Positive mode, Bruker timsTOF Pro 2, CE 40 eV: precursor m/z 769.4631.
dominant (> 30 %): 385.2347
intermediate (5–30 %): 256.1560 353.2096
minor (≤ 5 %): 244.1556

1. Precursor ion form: [2M+H]+
2. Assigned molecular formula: C20H28N6O2
3. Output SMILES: COCC1(C(=O)N2CCC(c3nccc(-c4cnn(C)c4)n3)CC2)CCNC1
